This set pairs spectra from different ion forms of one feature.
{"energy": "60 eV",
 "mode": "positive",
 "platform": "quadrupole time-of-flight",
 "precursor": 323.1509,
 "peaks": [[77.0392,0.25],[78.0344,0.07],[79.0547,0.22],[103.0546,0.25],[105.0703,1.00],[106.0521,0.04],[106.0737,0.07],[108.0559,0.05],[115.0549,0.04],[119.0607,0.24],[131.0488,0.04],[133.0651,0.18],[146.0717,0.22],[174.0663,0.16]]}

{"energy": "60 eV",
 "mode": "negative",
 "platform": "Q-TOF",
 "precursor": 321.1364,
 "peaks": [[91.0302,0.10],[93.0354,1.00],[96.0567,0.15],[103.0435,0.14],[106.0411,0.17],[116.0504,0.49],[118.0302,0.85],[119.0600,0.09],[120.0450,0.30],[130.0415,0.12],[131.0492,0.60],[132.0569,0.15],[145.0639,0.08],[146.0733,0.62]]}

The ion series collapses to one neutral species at 322.1436 from 323.1509 as [M+H]+, 322.1437 from 321.1364 as [M-H]-.
Question: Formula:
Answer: C18H18N4O2
Question: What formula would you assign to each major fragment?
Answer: from the [M+H]+ precursor, 146.0717 C8H8N3+; 105.0703 C8H9+; 103.0546 C8H7+; 79.0547 C6H7+; 77.0392 C6H5+
Question: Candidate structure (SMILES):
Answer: Cc1cc2ncc(C(=O)NC3CCOc4ccccc43)c(C)n2n1
